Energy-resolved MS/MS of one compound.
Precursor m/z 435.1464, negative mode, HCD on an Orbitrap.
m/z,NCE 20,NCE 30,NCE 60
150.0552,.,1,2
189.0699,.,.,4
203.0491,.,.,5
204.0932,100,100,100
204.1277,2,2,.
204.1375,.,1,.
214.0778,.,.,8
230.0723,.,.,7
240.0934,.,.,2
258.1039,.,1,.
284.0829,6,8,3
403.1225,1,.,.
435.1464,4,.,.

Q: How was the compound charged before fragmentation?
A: [M-H]-
Q: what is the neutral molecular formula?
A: C23H21FN4O4
Q: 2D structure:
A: CCc1c(-c2ccc(F)cc2)nn2c1NC(=O)C2CC(=O)Nc1ccccc1C(=O)OC
